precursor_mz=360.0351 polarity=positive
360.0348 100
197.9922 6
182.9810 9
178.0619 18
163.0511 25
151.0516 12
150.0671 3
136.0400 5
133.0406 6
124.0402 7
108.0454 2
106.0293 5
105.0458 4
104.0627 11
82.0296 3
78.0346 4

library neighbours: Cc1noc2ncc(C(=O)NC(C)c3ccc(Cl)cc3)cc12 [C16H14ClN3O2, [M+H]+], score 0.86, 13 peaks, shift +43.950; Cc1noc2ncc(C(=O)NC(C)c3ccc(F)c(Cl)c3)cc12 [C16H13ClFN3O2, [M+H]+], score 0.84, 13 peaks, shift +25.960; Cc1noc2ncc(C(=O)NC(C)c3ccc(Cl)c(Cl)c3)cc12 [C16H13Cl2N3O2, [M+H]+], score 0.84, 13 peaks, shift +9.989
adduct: [M+H]+
formula: C16H14BrN3O2
precursor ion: C16H15BrN3O2+
rdbe: 11
groups: amide; benzene ring; pyridine; aryl bromide
smiles: Cc1noc2ncc(C(=O)NC(C)c3cccc(Br)c3)cc12
instrument: Bruker timsTOF Pro 2
collision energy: stepped 20/40/60 eV
ccs: 183.1
